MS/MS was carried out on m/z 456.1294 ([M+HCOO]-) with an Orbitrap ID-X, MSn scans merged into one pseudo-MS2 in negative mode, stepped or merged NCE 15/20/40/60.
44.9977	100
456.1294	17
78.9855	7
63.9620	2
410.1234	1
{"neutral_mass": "411.1327", "formula": "C17H24F3NO5S", "fragments": "78.9855 CH3O2S-", "smiles": "CN(C1c2cc(OCCCC(F)(F)F)ccc2OC(C)(C)C1O)S(C)(=O)=O"}
